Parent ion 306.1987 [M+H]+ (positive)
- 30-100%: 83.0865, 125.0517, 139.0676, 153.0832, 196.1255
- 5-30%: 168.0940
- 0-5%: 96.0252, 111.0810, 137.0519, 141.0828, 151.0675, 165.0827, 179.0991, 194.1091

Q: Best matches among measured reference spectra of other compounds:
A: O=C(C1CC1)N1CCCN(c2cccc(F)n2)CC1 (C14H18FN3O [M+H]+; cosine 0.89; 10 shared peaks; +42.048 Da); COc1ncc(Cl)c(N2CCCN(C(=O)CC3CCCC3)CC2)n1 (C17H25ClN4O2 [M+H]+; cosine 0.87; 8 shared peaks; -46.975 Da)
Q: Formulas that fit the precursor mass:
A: C15H29FNO2P (-1.9 ppm), C17H24FN3O (+3.5 ppm), C7H22F3N9O (+4.9 ppm), C20H23N3 (+7.3 ppm), C12H27N5O2S (+9.4 ppm); 14 CHNOPSFCl formulas within 10 ppm
Q: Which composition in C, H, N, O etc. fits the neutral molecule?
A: C17H24FN3O
Q: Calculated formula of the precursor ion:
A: C17H25FN3O+
Q: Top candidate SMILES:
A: Fc1cccc(N2CCCN(C(=O)CC3CCCC3)CC2)n1
Q: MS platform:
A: Bruker timsTOF Pro 2
Q: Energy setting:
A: 40 eV
